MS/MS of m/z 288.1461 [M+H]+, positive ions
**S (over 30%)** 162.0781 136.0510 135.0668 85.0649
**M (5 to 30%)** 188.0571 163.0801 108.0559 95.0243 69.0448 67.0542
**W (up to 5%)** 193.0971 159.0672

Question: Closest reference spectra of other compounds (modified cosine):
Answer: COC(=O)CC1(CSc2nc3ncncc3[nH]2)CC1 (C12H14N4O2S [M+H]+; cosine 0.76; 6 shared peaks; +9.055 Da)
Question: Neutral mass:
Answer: 287.1382
Question: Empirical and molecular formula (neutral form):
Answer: C14H17N5O2
Question: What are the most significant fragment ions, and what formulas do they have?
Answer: 162.0781 C7H8N5+; 136.0510 C6H6N3O+; 85.0649 C5H9O+
Question: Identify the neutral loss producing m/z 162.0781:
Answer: C7H10O2
Question: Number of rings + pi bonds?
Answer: 9
Question: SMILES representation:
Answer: O=C(CC1CCCCO1)Nc1cncnc1-n1cccn1
Question: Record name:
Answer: 2-(oxan-2-yl)-N-[4-(1H-pyrazol-1-yl)pyrimidin-5-yl]acetamide
Question: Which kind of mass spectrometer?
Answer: Bruker timsTOF Pro 2
Question: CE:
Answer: 40 eV
Question: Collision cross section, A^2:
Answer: 166.6
